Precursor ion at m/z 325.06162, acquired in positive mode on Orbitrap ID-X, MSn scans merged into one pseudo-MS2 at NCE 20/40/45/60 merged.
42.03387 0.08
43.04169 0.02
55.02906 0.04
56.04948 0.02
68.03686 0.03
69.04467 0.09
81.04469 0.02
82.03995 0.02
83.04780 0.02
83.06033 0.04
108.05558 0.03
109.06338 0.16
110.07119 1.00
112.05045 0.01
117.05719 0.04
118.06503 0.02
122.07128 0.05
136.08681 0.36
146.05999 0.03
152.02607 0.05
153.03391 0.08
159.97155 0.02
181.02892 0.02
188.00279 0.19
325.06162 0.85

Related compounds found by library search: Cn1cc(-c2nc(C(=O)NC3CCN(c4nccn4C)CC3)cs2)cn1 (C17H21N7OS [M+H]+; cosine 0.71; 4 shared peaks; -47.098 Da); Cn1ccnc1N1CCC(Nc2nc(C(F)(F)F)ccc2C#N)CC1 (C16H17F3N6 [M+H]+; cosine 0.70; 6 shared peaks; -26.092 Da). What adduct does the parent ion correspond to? [M+H]+. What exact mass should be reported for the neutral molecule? 324.0545. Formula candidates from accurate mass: C9H19ClF2N2O2S2 (-0.3 ppm), C14H14Cl2N4O (-0.4 ppm), C9H13FN4O6S (+1.1 ppm), C13H13F4O3P (+1.5 ppm), C10H15ClFN4O3P (-3.4 ppm); 51 CHNOPSFCl formulas within 5 ppm. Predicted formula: C14H14Cl2N4O. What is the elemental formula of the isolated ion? C14H15Cl2N4O+. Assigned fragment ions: 188.00279 C8H8Cl2N+, 152.02607 C8H7ClN+, 136.08681 C7H10N3+, 122.07128 C6H8N3+, 110.07119 C5H8N3+, 109.06338 C5H7N3+, 69.04467 C3H5N2+, 42.03387 C2H4N+. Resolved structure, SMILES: CC(C(=O)Nc1cc(Cl)ccc1Cl)N1CCn2ccnc21.
